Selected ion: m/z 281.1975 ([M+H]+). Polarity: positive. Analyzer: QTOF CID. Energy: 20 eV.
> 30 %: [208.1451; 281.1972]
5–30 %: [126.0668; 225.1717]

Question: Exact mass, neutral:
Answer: 280.1899
Question: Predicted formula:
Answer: C14H24N4O2
Question: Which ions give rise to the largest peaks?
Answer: 225.1717 C11H21N4O+, 208.1451 C11H18N3O+, 126.0668 C5H8N3O+
Question: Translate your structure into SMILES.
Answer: C(c1nn(C)c(=O)n1C)C1CCCCC1NC(=O)CC
